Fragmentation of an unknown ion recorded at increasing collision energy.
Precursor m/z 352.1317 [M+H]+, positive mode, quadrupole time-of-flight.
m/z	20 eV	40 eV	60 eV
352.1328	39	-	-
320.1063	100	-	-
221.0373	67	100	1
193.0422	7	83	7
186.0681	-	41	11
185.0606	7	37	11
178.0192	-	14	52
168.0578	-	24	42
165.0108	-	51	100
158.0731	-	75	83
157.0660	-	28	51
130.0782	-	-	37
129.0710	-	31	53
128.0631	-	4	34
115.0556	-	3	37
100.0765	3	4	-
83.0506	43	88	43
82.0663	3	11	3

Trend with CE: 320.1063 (C17H19ClNO3+) dominant early, 165.0108 (C9H6ClO+) dominant late.
Top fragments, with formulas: 320.1063 C17H19ClNO3+; 221.0373 C12H10ClO2+; 193.0422 C11H10ClO+; 185.0606 C12H9O2+; 178.0192 C10H7ClO+; 165.0108 C9H6ClO+; 157.0660 C11H9O+; 130.0782 C10H10+
Empirical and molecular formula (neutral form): C18H22ClNO4
Give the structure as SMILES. COC1(CNC(=O)C2CC23CCOc2ccc(Cl)cc23)CCOC1
